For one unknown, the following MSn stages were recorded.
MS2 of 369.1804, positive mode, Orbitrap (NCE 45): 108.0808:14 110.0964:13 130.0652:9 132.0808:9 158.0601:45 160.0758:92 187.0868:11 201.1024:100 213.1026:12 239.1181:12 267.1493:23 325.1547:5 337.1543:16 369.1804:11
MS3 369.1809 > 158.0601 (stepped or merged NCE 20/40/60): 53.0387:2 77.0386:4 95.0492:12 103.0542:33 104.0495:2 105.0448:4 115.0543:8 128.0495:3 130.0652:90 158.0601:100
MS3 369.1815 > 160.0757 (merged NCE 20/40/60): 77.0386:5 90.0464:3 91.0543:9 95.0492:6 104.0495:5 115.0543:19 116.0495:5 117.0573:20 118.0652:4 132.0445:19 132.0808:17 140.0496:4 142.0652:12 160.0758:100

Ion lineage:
C21H25N2O4+ -(C11H17NO3)-> C10H8NO+
C21H25N2O4+ -(C11H15NO3)-> C10H10NO+
adduct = [M+H]+
formula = C21H24N2O4
class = Organoheterocyclic compounds > Indolizidines
smiles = COC(=O)C1=COC(C)C2CN3CCC4(C(=O)Nc5ccccc54)C3CC12
name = Uncarine A
reported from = Uncaria tomentosa, Mitragyna speciosa, Mitragyna parvifolia and others
